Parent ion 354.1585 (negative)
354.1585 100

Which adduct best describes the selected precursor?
[M+Cl]-
Molecule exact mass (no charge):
319.1896
Assigned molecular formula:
C17H25N3O3
Precursor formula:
C17H25ClN3O3-
Instrument:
Orbitrap ID-X
Collision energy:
NCE 15/20/60 merged
